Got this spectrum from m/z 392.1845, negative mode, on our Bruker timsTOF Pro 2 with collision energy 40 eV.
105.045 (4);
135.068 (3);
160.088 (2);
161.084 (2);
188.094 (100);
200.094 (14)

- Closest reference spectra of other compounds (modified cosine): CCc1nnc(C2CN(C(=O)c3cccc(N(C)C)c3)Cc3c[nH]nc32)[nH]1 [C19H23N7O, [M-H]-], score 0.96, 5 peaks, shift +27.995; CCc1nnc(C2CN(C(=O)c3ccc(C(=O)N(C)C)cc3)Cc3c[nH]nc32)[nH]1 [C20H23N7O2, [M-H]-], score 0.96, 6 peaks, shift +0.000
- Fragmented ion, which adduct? [M-H]-
- what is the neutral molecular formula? C20H23N7O2
- Rings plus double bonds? 13
- Which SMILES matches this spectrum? CCc1nnc(C2CN(C(=O)c3cccc(CNC(C)=O)c3)Cc3c[nH]nc32)[nH]1
